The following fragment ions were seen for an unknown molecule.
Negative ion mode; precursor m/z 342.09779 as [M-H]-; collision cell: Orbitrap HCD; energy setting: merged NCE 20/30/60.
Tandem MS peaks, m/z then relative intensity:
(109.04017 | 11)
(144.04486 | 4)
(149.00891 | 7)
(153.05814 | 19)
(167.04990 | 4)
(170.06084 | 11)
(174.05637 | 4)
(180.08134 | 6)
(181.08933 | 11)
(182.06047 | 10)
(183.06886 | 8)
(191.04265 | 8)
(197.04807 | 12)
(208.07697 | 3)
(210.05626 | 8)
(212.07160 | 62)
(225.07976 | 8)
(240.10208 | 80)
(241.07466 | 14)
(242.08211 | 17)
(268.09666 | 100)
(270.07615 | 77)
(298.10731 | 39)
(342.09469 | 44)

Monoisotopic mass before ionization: 343.1056
Can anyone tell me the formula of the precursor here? C18H16NO6-
What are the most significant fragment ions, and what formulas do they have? 298.10731 C17H16NO4-; 270.07615 C15H12NO4-; 268.09666 C16H14NO3-; 242.08211 C14H12NO3-; 241.07466 C14H11NO3-; 240.10208 C15H14NO2-; 212.07160 C13H10NO2-; 197.04807 C12H7NO2-
Neutral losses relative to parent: CO2 (carbon dioxide) to 298.10731
State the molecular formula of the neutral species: C18H17NO6
Annotated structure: C(=O)(O)c1cc2c(cc1-c1cc(C(=O)OC)c3n1CCCC3)OCO2
